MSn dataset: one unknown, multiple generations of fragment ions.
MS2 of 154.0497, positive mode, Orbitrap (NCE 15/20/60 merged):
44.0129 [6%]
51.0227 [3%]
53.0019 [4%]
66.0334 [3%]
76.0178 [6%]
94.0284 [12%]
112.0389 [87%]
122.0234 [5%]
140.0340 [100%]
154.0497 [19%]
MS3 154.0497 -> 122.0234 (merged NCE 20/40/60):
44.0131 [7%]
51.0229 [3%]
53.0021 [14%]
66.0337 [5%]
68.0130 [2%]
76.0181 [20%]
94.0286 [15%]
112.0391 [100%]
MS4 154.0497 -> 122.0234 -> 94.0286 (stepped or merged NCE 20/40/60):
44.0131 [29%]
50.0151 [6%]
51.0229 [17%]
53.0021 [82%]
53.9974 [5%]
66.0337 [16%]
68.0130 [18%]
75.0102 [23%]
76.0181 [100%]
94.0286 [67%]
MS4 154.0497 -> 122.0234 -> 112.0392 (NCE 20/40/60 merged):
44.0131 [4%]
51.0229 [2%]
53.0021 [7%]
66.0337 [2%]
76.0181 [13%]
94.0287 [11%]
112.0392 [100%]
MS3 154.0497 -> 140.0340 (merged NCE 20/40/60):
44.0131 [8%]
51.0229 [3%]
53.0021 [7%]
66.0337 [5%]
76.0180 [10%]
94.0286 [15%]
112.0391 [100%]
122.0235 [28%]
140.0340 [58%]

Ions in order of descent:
C7H8NO3+ -(CH4O)-> C6H4NO2+ -(CO)-> C5H4NO+
C7H8NO3+ -(CH2)-> C6H6NO3+
ADDUCT: [M+H]+
FORMULA: C7H7NO3
SMILES: COC(=O)c1ccc(O)cn1
